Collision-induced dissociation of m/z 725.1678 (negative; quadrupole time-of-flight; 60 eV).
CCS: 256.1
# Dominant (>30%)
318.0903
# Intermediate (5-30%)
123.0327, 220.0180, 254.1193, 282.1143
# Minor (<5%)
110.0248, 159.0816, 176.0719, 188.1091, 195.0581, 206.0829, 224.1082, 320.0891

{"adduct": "[2M-H]-", "neutral_mass": "363.0874", "formula": "C18H18ClNO5", "fragments": "318.0903 C17H17ClNO3-; 282.1143 C17H16NO3-; 254.1193 C16H16NO2-", "smiles": "O=C(O)c1ccc(C(=O)NCC2(c3ccccc3Cl)CCOCC2)o1"}
